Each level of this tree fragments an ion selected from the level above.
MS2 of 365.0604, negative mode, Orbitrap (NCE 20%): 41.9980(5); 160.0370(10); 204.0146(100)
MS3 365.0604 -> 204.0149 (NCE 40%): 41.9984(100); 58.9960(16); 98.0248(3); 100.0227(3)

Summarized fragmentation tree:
C14H16F3N2O2S2- -(C7H6F3N)-> C7H10NO2S2-
- What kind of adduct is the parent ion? [M-H]-
- Elemental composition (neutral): C14H17F3N2O2S2
- Can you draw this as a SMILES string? S1CCSCC(O)(CNC(=O)Nc2ccc(C(F)(F)F)cc2)C1
- Proposed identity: 1-[(6-Hydroxy-1,4-dithiepan-6-yl)methyl]-3-[4-(trifluoromethyl)phenyl]urea
